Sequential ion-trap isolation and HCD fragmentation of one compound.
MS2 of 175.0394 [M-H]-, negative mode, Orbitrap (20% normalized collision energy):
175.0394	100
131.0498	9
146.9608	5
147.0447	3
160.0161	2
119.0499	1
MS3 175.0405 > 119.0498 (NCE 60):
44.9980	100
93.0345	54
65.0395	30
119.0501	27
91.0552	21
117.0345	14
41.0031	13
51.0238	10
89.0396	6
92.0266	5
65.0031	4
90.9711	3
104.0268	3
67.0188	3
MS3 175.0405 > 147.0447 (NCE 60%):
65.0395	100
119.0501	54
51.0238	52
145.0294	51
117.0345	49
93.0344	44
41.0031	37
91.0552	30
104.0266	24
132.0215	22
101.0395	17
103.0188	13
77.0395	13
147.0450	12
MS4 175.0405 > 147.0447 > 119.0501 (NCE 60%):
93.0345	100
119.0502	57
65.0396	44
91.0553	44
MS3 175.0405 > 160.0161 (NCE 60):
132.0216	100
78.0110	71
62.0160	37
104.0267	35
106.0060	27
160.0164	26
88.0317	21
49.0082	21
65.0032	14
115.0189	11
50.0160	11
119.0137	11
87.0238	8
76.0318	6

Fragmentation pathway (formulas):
C10H7O3- -(C2O2)-> C8H7O-
C10H7O3- -(CO)-> C9H7O2- -(CO)-> C8H7O-
C10H7O3- -(CH3)-> C9H4O3-
Which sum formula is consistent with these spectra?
C10H8O3
Compound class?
Hydroxycoumarins
Annotated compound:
6-Hydroxy-4-methylcoumarin
Report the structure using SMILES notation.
Cc1cc(=O)oc2ccc(O)cc12
